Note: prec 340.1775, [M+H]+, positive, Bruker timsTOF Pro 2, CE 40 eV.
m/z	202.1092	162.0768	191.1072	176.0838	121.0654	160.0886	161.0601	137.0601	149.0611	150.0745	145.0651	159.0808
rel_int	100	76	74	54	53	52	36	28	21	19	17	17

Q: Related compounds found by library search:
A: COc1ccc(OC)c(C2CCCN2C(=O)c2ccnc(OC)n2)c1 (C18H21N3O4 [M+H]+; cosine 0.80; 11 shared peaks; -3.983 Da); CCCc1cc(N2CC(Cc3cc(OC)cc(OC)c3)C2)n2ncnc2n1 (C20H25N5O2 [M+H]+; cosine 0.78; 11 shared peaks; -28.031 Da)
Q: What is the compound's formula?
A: C18H21N5O2
Q: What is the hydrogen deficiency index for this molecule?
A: 11
Q: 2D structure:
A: COc1ccc(OC)c(C2CCCN2c2ncnc3c2cnn3C)c1
